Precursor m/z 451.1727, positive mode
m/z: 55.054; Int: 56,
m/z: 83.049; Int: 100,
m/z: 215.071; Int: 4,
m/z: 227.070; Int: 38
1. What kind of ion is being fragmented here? [M+Na]+
2. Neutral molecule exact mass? 428.1835
3. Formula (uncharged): C24H28O7
4. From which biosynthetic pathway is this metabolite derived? Shikimates and Phenylpropanoids / Coumarins
5. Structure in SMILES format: CC=C(C)C(=O)OC1C(OC(=O)CC(C)C)c2c(ccc3ccc(=O)oc23)OC1(C)C
6. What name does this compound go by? Praeruptorin E
7. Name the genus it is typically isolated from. Rhinacanthus
8. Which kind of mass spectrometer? Orbitrap ID-X
9. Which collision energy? NCE 45%
